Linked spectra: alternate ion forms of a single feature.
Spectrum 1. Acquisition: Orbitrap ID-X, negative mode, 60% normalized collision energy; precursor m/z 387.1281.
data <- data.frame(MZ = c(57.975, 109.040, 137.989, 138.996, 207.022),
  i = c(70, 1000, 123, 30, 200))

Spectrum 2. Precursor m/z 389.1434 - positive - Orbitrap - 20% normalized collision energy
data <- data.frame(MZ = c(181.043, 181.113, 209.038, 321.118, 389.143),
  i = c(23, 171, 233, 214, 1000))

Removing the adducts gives 388.1354 from 387.1281 as [M-H]-, 388.1361 from 389.1434 as [M+H]+.
MolecularFormula: C19H21FN4O2S
Assign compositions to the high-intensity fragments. from the [M+H]+ precursor, 321.118 C15H18FN4OS+, 209.038 C9H9N2O2S+, 181.113 C10H14FN2+
Which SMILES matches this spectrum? n1c(CC(=O)N2CCN(c3ccc(F)cc3)CC2)csc1NC(=O)C1CC1
